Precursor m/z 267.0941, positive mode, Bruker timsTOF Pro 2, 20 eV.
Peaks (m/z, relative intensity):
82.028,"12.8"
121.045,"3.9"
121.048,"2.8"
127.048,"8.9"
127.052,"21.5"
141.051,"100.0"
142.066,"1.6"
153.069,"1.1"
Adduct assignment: [M+H]+. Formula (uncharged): C13H12F2N2O2. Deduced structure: c1(F)cc(F)ccc1C(C)NC(=O)c1cc(C)no1. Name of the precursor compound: N-[1-(2,4-difluorophenyl)ethyl]-3-methyl-1,2-oxazole-5-carboxamide.
